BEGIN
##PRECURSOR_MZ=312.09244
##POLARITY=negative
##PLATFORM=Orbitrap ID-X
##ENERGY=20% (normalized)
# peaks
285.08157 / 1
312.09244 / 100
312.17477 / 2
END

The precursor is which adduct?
[M-H]-
From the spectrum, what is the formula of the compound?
C15H15N5OS
2D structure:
Cc1nc2c(c(=O)[nH]1)CN(c1ncnc3sc(C)c(C)c13)C2
